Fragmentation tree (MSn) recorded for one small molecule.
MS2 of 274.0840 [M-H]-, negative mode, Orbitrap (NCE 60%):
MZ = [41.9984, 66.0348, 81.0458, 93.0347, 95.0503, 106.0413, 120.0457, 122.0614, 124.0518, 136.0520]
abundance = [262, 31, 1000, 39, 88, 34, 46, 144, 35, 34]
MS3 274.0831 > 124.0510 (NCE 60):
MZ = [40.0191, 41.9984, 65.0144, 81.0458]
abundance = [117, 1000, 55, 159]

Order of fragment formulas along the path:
C13H12N3O4- -(C8H6O3)-> C5H6N3O-
Formula: C13H13N3O4
Smiles: Cc1ncc(C(=O)N2CCc3occc3C2C(=O)O)[nH]1
